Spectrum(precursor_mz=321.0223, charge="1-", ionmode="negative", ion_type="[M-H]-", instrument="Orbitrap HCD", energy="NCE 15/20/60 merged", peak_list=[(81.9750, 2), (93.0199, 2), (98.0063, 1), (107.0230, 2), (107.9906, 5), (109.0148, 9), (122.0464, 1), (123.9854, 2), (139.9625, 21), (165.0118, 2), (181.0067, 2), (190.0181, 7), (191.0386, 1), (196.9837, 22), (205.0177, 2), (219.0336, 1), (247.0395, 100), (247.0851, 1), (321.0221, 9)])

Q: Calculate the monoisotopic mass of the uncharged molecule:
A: 322.0307
Q: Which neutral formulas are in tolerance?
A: C16H12F2OS2 (-0.6 ppm), C9H9F6N2O2P (-3.1 ppm), C11H10N6O2S2 (-3.4 ppm), C9H9F3N6S2 (+4.2 ppm); 53 CHNOPSFCl formulas within 5 ppm
Q: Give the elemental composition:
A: C11H10N6O2S2
Q: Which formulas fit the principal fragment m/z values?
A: 196.9837 C7H5N2OS2-
Q: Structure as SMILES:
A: Cn1c(SCC(=O)Nc2ncn[nH]2)nc2ccsc2c1=O
